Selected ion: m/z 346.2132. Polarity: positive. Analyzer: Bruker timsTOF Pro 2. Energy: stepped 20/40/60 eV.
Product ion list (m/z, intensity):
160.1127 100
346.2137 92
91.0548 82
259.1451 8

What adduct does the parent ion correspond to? [M+H]+. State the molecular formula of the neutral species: C19H27N3O3. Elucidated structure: O=C(CCNC(=O)C1CCCN1Cc1ccccc1)N1CCOCC1.
